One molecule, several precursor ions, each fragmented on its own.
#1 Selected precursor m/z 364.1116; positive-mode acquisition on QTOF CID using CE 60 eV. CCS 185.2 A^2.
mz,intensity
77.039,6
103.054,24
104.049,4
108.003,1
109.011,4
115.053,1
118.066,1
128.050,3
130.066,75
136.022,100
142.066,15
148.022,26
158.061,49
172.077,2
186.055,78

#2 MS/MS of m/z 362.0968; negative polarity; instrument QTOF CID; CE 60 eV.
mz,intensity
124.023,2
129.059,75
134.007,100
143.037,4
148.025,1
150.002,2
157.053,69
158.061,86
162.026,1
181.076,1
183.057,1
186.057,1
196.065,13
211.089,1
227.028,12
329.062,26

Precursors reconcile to 363.1043 from 364.1116 as [M+H]+, 363.1041 from 362.0968 as [M-H]-.
Chemical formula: C20H17N3O2S. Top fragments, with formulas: from the [M+H]+ precursor, 186.055 C11H8NO2+, 158.061 C10H8NO+, 148.022 C8H6NS+, 136.022 C7H6NS+, 130.066 C9H8N+. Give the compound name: N-[(1,3-benzothiazol-2-yl)methyl]-4-hydroxy-N,6-dimethylquinoline-3-carboxamide. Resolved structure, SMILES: Cc1ccc2ncc(C(=O)N(C)Cc3nc4ccccc4s3)c(O)c2c1.
